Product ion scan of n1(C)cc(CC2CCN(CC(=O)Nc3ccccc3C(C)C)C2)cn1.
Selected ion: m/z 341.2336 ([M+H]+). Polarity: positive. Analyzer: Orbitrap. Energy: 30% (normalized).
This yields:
dominant: 178.134 [C10H16N3+]
intermediate: 95.060 [C5H7N2+] 135.092 [C8H11N2+]
minor: 341.233 [C20H29N4O+] 82.065 [C5H8N+]
